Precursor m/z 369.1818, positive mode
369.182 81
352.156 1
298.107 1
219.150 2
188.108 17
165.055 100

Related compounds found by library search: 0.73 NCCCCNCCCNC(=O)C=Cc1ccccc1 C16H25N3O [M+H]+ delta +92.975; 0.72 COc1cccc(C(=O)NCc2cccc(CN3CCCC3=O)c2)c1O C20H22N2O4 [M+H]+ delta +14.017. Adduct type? [M+H]+. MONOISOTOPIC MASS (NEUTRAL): 368.1736. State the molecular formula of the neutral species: C21H24N2O4. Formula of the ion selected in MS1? C21H25N2O4+. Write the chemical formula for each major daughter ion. 188.108 C12H14NO+, 165.055 C9H9O3+. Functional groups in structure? amide, methoxy, benzene ring, pyrrolidine. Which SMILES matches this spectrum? COc1cccc(C(=O)NCc2ccc(C(=O)N3CCCC3)cc2)c1OC. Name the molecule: 2,3-dimethoxy-N-{[4-(pyrrolidine-1-carbonyl)phenyl]methyl}benzamide. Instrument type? Bruker timsTOF Pro 2. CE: 20 eV. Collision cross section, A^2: 199.4.
